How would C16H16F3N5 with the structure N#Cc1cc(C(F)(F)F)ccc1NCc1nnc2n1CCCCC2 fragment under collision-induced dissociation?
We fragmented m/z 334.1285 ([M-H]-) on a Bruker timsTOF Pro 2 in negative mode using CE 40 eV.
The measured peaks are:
mz = [95.061, 109.077, 136.088, 170.022, 177.025, 183.016, 185.033, 197.033, 294.116, 314.123, 334.128]
int = [0.035, 0.042, 0.570, 1.000, 0.060, 0.082, 0.210, 0.177, 0.100, 0.276, 0.400]
